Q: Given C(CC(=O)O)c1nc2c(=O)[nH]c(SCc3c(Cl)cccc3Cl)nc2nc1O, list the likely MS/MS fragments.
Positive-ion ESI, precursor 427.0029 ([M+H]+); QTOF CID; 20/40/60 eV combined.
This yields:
> 30 %	158.977
5–30 %	123.000 / 408.994
